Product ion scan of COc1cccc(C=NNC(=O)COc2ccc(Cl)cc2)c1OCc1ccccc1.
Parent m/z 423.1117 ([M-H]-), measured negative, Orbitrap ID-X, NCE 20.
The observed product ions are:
126.0110:8 126.9950:18[C6H4ClO-] 147.0558:4[C8H7N2O-] 148.0398:78[C8H6NO2-] 184.0163:100[C8H7ClNO2-] 204.0534:3[C10H8N2O3-] 274.0510:9 332.0563:27[C16H13ClN2O4-] 423.1107:8[C23H20ClN2O4-]
